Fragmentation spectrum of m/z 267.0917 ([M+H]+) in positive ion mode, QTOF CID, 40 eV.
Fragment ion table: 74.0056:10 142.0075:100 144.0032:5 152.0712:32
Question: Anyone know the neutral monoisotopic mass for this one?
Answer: 266.0837
Question: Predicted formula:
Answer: C11H14N4O2S
Question: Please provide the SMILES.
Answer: Cc1nsc(NC(=O)c2cc(C(C)(C)C)on2)n1
